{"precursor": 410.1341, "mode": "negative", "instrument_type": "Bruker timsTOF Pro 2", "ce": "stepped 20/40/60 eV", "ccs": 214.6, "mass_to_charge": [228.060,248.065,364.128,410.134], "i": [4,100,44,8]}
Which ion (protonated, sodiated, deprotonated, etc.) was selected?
[M+HCOO]-
Candidate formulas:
C21H20FN3S (-0.8 ppm), C18H18F3N3O2 (+2.2 ppm), C10H25F2N5O3S2 (-2.2 ppm), C10H20ClN9O4 (+8.8 ppm); 88 CHNOPSFCl formulas within 10 ppm
What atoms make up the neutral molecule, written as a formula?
C18H18F3N3O2
Formula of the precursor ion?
C19H19F3N3O4-
Which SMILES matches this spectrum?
O=C(NCc1ccnc(OCC(F)(F)F)c1)NC1Cc2ccccc2C1
Assigned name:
3-(2,3-dihydro-1H-inden-2-yl)-1-{[2-(2,2,2-trifluoroethoxy)pyridin-4-yl]methyl}urea
